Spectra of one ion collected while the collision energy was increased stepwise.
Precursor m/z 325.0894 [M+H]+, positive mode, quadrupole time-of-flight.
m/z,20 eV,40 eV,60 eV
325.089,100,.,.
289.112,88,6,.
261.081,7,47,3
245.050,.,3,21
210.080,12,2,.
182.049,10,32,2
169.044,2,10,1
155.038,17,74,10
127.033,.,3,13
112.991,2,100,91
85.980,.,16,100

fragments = 289.112 C14H17N4OS+; 261.081 C12H13N4OS+; 210.080 C10H13ClN3+; 182.049 C8H9ClN3+; 155.038 C7H8ClN2+; 127.033 C5H7N2S+; 112.991 C4H2ClN2+
formula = C14H17ClN4OS
smiles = c1(C)csc(N(CC)C(=O)c2nc(C(C)C)ncc2Cl)n1
name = 5-chloro-N-ethyl-N-(4-methyl-1,3-thiazol-2-yl)-2-(propan-2-yl)pyrimidine-4-carboxamide
